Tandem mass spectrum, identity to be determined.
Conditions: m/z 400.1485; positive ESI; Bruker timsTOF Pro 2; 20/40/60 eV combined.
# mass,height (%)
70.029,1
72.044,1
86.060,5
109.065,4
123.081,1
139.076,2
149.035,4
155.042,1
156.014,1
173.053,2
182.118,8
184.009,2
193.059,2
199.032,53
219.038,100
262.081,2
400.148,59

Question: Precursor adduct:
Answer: [M+H]+
Question: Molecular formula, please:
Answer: C18H20F3N3O4
Question: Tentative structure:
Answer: CCc1ccc(C2COCCN2C(=O)Nc2cnc(C(F)(F)F)cc2OC)o1
